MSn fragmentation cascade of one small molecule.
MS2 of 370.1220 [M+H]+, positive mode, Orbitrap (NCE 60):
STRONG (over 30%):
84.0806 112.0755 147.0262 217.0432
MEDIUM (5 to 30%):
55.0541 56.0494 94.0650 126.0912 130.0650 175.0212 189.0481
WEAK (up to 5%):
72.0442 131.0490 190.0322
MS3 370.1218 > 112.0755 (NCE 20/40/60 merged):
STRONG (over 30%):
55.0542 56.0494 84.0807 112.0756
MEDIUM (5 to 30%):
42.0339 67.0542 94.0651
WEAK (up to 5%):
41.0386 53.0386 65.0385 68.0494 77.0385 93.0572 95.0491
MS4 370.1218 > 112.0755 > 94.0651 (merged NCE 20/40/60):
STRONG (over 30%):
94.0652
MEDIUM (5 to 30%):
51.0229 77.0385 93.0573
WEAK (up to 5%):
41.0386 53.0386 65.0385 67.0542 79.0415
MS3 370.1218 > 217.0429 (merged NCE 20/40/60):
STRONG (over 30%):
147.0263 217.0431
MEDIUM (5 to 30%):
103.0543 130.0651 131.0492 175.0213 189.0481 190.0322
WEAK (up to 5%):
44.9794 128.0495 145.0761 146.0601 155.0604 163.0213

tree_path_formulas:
C19H20N3O3S+ -(C13H10N2O2S)-> C6H10NO+ -(H2O)-> C6H8N+
C19H20N3O3S+ -(C8H11NO2)-> C11H9N2OS+
FORMULA	C19H19N3O3S
SMILES	CC(=O)N1CCC(C(=O)Nc2nc(-c3cc4ccccc4o3)cs2)CC1
